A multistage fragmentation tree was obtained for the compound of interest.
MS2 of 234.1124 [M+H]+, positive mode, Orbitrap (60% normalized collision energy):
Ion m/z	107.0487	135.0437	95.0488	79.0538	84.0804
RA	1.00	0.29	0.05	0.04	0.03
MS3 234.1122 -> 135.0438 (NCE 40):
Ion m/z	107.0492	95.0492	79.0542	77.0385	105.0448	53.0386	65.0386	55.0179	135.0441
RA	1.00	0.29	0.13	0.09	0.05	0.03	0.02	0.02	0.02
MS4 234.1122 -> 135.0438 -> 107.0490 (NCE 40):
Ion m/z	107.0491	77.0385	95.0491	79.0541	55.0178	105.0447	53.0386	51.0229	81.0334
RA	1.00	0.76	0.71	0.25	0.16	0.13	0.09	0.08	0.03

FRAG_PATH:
C13H16NO3+ -(C5H9NO)-> C8H7O2+ -(CO)-> C7H7O+
{"formula": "C13H15NO3", "smiles": "O=C(O)c1ccc(CN2CCCCC2=O)cc1", "name": "4-[(2-oxopiperidin-1-yl)methyl]benzoic acid"}
